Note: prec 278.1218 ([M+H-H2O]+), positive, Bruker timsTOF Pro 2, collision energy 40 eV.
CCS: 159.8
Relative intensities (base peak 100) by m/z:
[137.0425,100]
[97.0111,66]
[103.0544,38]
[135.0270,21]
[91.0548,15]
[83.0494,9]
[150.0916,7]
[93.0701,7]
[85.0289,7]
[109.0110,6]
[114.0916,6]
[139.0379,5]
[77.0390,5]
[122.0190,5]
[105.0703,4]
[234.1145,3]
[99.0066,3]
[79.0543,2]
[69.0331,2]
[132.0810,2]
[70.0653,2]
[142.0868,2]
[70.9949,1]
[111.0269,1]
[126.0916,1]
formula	C15H21NO3S
smiles	CC(C)(CC(=O)O)CC(=O)N1CCCC1c1cccs1
